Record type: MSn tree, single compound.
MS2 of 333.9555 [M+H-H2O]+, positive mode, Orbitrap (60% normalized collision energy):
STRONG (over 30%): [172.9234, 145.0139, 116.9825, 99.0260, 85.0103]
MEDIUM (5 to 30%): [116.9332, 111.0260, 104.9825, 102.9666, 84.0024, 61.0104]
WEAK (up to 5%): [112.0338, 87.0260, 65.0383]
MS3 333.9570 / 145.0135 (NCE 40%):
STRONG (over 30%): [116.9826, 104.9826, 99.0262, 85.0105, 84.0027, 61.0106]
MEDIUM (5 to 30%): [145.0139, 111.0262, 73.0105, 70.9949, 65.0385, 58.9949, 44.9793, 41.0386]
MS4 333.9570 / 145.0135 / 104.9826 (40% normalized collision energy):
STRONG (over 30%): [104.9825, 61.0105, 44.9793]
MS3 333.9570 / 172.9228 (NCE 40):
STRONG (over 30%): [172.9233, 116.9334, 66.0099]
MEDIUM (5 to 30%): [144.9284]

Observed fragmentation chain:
C11H13BrNO2S2+, minus C5H4BrNO2 gives C6H9S2+, minus C3H4 gives C3H5S2+
C11H13BrNO2S2+, minus C6H11NS2 gives C5H2BrO2+
1. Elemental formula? C11H14BrNO3S2
2. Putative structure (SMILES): O=C(NCC1(O)CSCCSC1)c1ccc(Br)o1
